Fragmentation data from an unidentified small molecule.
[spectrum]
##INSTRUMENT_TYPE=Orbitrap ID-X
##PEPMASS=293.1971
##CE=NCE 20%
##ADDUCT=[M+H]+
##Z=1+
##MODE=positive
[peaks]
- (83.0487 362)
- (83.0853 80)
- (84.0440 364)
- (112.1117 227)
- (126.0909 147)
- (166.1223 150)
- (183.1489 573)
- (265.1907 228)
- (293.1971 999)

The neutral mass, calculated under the [M+H]+ assumption, is 293.1971 - 1.0073 = 292.1898 Da.
Mass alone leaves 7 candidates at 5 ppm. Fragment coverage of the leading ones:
C15H24N4O2 -0.4 ppm, 100%
C10H25ClN8 +2.6 ppm, 25%
C8H24N10S -2.7 ppm, 25%
C12H25FN4O3 -4.3 ppm, 93%
C8H21FN10O +4.9 ppm, 62%
Fragment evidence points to C15H24N4O2; deviation -0.4 ppm, 6 rings plus double bonds.
Fragment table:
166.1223 C10H16NO+, loss of C5H9N3O
126.0909 C7H12NO+, loss of C8H13N3O
112.1117 C7H14N+, loss of C8H11N3O2
84.0440 C4H6NO+, loss of C11H19N3O
83.0487 C5H7O+, loss of C10H18N4O
Structural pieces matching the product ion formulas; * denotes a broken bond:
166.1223 *C1CCN(C2CCCCC2)C1=O
126.0909 *C(=O)N(*)C1CCCCC1
112.1117 *CN(*)C1CCCCC1
84.0440 *C1CCN(*)C1=O
With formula C15H24N4O2, the structure that explains the spectrum is C1(=O)C(n2cc(CCCO)nn2)CCN1C1CCCCC1.
